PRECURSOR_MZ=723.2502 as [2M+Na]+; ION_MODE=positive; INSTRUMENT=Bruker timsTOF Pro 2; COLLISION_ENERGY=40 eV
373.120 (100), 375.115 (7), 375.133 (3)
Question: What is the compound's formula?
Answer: C17H22N2O4S
Question: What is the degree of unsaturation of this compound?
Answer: 8
